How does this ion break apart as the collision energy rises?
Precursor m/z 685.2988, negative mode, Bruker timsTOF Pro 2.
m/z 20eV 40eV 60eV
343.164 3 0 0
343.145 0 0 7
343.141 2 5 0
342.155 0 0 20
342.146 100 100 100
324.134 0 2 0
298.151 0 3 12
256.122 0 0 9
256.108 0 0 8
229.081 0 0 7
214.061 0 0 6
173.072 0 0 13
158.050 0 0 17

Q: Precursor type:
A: [2M-H]-
Q: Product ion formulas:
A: 342.146 C18H20N3O4-; 173.072 C10H9N2O-
Q: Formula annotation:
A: C18H21N3O4
Q: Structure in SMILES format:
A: C(=O)(O)C1CCC(C(=O)NCc2ccn(-c3ccc(OC)cc3)n2)C1
